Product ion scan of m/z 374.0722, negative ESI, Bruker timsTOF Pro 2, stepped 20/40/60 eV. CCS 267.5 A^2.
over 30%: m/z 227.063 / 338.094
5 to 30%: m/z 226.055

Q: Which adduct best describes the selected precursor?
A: [M+Cl]-
Q: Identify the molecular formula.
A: C18H14FN3O3
Q: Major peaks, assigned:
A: 338.094 C18H13FN3O3-
Q: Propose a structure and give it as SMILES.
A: O=C1CCC(C(=O)Nc2ccc3nc(-c4ccc(F)cc4)oc3c2)N1
